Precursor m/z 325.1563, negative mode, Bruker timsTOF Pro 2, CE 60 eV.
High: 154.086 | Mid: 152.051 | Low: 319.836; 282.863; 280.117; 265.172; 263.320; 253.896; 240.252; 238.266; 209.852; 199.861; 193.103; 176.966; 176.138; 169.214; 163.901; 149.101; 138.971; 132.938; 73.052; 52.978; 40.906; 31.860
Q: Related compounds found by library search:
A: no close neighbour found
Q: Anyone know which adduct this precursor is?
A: [M-H]-
Q: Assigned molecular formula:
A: C19H22N2O3
Q: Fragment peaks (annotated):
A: 154.086 C8H12NO2-, 152.051 C11H6N-
Q: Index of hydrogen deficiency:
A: 10
Q: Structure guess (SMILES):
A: O=C(O)C1C2CCCC2CN1C(=O)CCc1ccc2[nH]ccc2c1
